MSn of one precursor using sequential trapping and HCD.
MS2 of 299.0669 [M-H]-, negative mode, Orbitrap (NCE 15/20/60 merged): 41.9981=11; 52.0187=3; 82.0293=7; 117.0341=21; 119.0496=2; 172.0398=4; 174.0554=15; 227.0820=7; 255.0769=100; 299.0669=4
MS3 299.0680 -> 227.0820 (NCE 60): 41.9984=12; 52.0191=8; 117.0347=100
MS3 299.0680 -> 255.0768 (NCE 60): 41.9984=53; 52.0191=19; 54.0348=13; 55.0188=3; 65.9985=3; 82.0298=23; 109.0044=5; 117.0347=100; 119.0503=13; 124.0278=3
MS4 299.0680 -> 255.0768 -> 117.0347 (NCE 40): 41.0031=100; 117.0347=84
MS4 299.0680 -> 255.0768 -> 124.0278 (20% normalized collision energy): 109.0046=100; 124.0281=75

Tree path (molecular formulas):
C15H11N2O5- -(C2O3)-> C13H11N2O2-
C15H11N2O5- -(CO2)-> C14H11N2O3- -(C6H6N2O2)-> C8H5O-
C15H11N2O5- -(CO2)-> C14H11N2O3- -(C9H7O)-> C5H4N2O2-
Formula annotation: C15H12N2O5
Report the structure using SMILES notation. Cc1ocnc1C(=O)NCc1c(C(=O)O)oc2ccccc12
